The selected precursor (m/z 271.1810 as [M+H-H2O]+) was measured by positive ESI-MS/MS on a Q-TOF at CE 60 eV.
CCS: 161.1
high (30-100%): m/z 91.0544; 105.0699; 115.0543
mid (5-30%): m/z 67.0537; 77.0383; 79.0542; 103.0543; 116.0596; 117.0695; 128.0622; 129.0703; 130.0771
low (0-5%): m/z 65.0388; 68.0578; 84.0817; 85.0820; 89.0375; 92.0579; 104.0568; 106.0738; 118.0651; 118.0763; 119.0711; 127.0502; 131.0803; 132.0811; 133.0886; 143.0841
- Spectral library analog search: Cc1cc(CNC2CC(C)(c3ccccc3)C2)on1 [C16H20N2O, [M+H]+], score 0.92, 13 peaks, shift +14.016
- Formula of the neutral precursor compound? C17H24N2O2
- Present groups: alcohol; urea; benzene ring
- Which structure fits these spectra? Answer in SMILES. Cc1ccccc1C1(CNC(=O)NCC2(O)CCC2)CC1
